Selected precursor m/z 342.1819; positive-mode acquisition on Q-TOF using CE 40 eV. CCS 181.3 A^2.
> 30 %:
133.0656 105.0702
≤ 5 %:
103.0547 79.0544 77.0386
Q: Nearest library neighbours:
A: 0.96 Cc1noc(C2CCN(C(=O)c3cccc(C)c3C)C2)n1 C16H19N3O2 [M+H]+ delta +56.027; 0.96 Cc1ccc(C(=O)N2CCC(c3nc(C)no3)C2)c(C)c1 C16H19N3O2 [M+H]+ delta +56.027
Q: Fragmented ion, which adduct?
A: [M+H]+
Q: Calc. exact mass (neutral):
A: 341.1739
Q: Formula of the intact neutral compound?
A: C19H23N3O3
Q: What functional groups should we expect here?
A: amide; benzene ring; piperidine
Q: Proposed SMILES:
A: Cc1cc(C(=O)N2CCCC(NC(=O)c3c(C)cccc3C)C2)on1
